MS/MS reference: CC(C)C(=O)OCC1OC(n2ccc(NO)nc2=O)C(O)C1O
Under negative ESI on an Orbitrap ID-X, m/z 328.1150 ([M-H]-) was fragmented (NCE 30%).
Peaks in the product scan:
41.0143 10
41.9984 10
67.0300 17
87.0450 12
108.0329 26
125.0356 33
126.0308 85
168.0414 100
